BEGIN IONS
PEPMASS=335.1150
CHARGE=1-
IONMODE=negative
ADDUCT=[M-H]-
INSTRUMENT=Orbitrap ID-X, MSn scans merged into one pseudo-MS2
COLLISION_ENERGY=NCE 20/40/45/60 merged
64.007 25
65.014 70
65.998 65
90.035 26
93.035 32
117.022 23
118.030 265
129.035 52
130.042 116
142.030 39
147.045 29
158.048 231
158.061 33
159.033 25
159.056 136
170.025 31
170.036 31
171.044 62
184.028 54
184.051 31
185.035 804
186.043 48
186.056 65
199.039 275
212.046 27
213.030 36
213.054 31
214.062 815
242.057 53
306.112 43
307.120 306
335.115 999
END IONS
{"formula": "C18H16N4O3", "smiles": "CN(Cc1ccncc1)C(=O)c1cn[nH]c1-c1ccc2c(c1)OCO2"}
